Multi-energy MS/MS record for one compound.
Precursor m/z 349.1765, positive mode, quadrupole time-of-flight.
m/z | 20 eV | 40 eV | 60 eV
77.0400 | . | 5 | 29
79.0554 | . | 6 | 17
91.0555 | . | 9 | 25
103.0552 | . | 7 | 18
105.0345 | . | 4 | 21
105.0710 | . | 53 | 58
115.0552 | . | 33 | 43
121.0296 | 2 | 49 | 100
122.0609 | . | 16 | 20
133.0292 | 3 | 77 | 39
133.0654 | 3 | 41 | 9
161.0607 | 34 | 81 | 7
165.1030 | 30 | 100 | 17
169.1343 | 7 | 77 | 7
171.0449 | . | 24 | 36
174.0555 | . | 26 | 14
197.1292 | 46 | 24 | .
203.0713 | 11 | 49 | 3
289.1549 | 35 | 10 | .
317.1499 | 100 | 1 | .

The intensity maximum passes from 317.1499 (C17H21N2O4+) at low energy to 121.0296 (C7H5O2+) at high energy.
adduct: [M+H]+
fragments: 317.1499 C17H21N2O4+, 289.1549 C16H21N2O3+, 174.0555 C10H8NO2+, 171.0449 C11H7O2+, 161.0607 C10H9O2+, 133.0654 C9H9O+, 133.0292 C8H5O2+, 122.0609 C7H8NO+
formula: C18H24N2O5
smiles: C=CCOc1ccccc1C(=O)N1CCN(C(=O)C(OC)OC)CC1
